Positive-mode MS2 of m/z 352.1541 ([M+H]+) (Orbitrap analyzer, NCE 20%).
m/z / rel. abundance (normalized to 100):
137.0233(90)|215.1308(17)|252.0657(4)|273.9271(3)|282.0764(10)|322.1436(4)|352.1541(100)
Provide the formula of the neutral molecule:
C21H21NO4
Proposed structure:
CCCCCN1C(=O)C2(COc3cc4c(cc32)OCO4)c2ccccc21
